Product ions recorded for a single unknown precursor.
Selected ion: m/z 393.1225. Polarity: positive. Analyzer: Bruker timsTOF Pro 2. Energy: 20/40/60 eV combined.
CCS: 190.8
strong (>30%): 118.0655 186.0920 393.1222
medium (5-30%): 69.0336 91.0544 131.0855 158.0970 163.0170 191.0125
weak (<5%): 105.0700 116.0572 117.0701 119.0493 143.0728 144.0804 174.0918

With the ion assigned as [M+H]+, the free molecule has mass 393.1225 - 1.0073 = 392.1152.
Accurate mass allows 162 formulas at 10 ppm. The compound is C20H16F4N2O2 (+1.1 ppm, 12 rings plus double bonds).
The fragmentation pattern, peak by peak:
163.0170 C7H3F4+, loss of C13H14N2O2
118.0655 C8H8N+, loss of C12H9F4NO2
91.0544 C7H7+, loss of C13H10F4N2O2
The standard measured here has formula C20H16F4N2O2 and structure FC(F)(F)c1ccc(C(=O)NCCc2coc(-c3ccc(C)cc3)n2)cc1F.
